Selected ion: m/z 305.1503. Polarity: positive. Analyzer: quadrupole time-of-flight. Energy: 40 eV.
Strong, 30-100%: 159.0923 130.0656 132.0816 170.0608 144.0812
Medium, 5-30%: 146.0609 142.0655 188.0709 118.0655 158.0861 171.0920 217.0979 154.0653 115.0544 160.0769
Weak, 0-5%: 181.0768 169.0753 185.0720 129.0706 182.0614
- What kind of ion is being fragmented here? [M+H]+
- So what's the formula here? C16H20N2O4
- Interpreted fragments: 159.0923 C10H11N2+, 132.0816 C9H10N+, 130.0656 C9H8N+
- Class-specific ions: 159.0923 = tryptophan immonium, 130.0656 = indolylmethyl (quinolinium)
- Which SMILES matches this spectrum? O=C(O)C(Cc1c[nH]c2ccccc12)NC(=O)COC(C)C
